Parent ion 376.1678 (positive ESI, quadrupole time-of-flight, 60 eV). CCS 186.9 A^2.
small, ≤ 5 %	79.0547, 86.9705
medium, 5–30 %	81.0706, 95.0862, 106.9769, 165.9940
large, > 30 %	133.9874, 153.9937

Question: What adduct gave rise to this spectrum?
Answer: [M+H]+
Question: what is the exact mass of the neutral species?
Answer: 375.1592
Question: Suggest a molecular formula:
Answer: C17H24F3N3OS
Question: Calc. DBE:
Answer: 6
Question: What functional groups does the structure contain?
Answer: urea, thiazole, trifluoromethyl
Question: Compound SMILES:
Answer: CN(Cc1nc(C(F)(F)F)cs1)C(=O)NC1CCCC12CCCCC2
